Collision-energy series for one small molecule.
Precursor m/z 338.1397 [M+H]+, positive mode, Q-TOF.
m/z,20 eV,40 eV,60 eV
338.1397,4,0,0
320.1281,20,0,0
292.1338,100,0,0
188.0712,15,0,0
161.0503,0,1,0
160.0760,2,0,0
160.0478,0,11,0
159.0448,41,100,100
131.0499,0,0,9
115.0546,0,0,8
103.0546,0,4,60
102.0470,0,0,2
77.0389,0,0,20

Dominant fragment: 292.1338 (C19H18NO2+) at low energy, 159.0448 (C10H7O2+) at high energy.
Molecular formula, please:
C20H19NO4
Best-matching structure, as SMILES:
Cc1c(C(=O)NCC(C)(C(=O)O)c2ccccc2)oc2ccccc12
